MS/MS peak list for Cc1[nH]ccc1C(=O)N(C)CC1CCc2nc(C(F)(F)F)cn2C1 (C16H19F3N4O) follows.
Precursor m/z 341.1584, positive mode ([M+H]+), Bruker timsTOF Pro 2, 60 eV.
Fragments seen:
80.050/63 108.045/999 168.050/27 181.058/23 183.074/63 203.080/27
CCS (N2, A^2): 172.1
